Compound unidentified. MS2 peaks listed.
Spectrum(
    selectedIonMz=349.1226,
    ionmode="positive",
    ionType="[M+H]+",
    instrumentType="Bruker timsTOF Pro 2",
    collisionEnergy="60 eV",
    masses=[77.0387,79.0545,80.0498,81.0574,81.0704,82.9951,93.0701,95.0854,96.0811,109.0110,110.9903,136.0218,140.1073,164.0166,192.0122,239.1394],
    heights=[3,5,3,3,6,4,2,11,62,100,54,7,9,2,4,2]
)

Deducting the [M+H]+ adduct from the precursor gives 349.1226 - 1.0073 = 348.1153 Da.
Accurate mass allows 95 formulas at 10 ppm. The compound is C17H20N2O4S (+2.7 ppm, 9 rings plus double bonds).
Peak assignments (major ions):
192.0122 C9H6NO2S+, loss of C8H15NO2
140.1073 C8H14NO+, loss of C9H7NO3S
136.0218 C7H6NS+, loss of C10H15NO4
96.0811 C6H10N+, loss of C11H11NO4S
95.0854 C7H11+, loss of C10H10N2O4S
82.9951 C4H3S+, loss of C13H18N2O4
81.0704 C6H9+, loss of C11H12N2O4S
79.0545 C6H7+, loss of C11H14N2O4S
Pieces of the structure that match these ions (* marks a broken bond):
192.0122 *C(=O)Cc1coc(-c2cccs2)n1
96.0811 *CC1CCCN(*)C1
82.9951 *c1cccs1
Spectrum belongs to 3-(1-{2-[2-(thiophen-2-yl)-1,3-oxazol-4-yl]acetyl}piperidin-3-yl)propanoic acid (C17H20N2O4S); structure given as O=C(O)CCC1CCCN(C(=O)Cc2coc(-c3cccs3)n2)C1.
